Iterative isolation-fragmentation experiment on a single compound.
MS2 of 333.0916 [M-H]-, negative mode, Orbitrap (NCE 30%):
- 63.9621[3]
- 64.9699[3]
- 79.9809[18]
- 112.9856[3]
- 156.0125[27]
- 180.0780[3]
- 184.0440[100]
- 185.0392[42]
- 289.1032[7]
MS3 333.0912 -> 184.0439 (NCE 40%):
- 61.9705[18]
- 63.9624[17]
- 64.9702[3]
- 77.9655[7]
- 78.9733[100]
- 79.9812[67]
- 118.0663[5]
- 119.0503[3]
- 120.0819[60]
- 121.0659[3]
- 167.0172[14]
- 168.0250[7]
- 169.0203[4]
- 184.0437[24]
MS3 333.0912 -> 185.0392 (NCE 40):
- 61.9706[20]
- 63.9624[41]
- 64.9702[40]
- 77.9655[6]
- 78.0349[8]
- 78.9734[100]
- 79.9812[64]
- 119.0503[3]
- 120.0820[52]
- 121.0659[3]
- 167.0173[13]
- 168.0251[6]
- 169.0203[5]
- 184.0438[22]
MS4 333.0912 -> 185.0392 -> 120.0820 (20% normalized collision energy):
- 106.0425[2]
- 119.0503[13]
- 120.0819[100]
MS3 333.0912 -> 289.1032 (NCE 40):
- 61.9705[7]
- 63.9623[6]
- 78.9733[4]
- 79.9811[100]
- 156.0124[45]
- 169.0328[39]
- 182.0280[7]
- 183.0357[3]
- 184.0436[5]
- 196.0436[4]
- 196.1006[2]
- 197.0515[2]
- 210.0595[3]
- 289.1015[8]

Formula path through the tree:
C16H17N2O4S- -(C8H7NO2)-> C8H10NO2S-
C16H17N2O4S- -(C9H8O2)-> C7H9N2O2S-
C16H17N2O4S- -(CO2)-> C15H17N2O2S-
formula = C16H18N2O4S
smiles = CCc1ccc(S(=O)(=O)NC(C)c2cccnc2)cc1C(=O)O
